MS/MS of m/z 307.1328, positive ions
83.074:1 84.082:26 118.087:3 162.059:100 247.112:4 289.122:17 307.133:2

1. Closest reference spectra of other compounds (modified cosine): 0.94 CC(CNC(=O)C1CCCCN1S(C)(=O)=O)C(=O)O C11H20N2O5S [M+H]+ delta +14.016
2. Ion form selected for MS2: [M+H]+
3. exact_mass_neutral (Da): 306.1249
4. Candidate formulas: C12H22N2O5S (+1.9 ppm), C14H23ClO5 (+6.9 ppm), C8H16ClFN10 (+7.6 ppm), C18H17F3O (+7.8 ppm), C12H23ClN4OS (-8.4 ppm); 42 CHNOPSFCl formulas within 10 ppm
5. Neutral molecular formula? C12H22N2O5S
6. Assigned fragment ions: 289.122 C12H21N2O4S+; 162.059 C6H12NO2S+; 84.082 C5H10N+
7. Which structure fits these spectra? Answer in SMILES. CCN(CCC(=O)O)C(=O)C1CCCCN1S(C)(=O)=O
8. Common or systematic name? 3-[N-ethyl-1-(1-methanesulfonylpiperidin-2-yl)formamido]propanoic acid
9. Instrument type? Bruker timsTOF Pro 2
10. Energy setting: stepped 20/40/60 eV
11. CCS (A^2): 163.0
